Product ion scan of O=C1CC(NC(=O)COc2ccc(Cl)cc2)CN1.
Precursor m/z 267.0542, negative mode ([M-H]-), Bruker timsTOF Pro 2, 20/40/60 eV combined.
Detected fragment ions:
strong (>30%): 126.9962 184.0173 126.0119
medium (5-30%): 209.0493
weak (<5%): 167.0383
Ion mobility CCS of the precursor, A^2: 161.8
